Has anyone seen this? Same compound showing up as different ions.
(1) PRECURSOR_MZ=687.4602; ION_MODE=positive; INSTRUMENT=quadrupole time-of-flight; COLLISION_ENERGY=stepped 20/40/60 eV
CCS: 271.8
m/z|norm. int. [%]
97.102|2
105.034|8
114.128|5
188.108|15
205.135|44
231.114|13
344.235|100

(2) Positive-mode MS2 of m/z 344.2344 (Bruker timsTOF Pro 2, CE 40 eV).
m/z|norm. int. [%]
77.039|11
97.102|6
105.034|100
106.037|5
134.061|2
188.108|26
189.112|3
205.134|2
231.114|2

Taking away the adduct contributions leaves 343.2265 from 687.4602 as [2M+H]+, 343.2271 from 344.2344 as [M+H]+.
Elemental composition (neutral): C20H29N3O2. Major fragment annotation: from the [2M+H]+ precursor, 344.235 C20H30N3O2+, 231.114 C13H15N2O2+, 205.135 C12H17N2O+, 188.108 C12H14NO+, 105.034 C7H5O+. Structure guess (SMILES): CC1(CNC(=O)NC2CCN(C(=O)c3ccccc3)CC2)CCCC1.
